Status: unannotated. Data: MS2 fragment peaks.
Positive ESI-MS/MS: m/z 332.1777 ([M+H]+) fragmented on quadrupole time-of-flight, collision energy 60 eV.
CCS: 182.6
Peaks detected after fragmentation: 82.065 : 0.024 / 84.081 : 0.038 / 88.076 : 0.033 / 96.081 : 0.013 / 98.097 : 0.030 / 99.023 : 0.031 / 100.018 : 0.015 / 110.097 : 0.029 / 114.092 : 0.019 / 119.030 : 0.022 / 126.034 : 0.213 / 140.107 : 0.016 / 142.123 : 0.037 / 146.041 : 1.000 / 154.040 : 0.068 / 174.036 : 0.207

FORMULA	C18H22FN3O2
SMILES	COCCN1CCC(NC(=O)c2cnc3c(F)cccc3c2)CC1
